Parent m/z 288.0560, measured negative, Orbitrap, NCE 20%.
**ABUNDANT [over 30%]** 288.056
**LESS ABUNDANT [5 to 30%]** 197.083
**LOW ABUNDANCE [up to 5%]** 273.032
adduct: [M-H]-
formula: C12H11N5O2S
rdbe: 10
smiles: Cc1cnn2cc(NS(=O)(=O)c3cccnc3)cnc12
